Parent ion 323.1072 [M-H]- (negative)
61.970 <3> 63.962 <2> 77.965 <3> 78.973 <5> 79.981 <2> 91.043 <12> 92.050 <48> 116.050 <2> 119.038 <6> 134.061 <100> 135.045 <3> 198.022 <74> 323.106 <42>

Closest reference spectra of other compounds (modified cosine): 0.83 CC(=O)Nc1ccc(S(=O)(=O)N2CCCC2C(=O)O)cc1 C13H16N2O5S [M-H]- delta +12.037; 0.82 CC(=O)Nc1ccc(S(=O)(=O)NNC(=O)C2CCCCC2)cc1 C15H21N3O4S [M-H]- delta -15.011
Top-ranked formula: C15H20N2O4S
Proposed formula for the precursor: C15H19N2O4S-
Class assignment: Organic oxygen compounds > Organooxygen compounds > Carbonyl compounds
Functional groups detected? ketone; sulfonamide; urea; benzene ring
Identity: acetohexamide
Structure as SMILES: CC(=O)c1ccc(S(=O)(=O)NC(=O)NC2CCCCC2)cc1
MS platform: Orbitrap ID-X, MSn scans merged into one pseudo-MS2
CE: merged NCE 20/30/40/60
